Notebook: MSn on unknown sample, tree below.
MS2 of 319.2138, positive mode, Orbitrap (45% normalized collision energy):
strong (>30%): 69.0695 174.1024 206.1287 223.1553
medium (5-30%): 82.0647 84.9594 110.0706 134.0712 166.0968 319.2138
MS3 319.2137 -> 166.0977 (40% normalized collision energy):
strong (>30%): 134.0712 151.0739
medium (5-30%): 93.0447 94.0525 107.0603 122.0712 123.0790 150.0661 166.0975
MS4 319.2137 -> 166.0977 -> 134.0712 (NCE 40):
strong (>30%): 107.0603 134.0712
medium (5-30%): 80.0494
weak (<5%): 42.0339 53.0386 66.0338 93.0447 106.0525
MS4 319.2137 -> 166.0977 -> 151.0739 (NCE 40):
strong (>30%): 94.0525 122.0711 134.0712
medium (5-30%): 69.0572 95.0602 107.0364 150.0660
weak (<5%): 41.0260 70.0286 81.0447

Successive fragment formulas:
C17H27N4O2+ -(C9H15NO)-> C8H12N3O+ -(CH4O)-> C7H8N3+
C17H27N4O2+ -(C9H15NO)-> C8H12N3O+ -(CH3)-> C7H9N3O+
adduct	[M+H]+
formula	C17H26N4O2
smiles	COC1CC(CNC(=O)C2CCCC2)N(c2cc(C)ncn2)C1
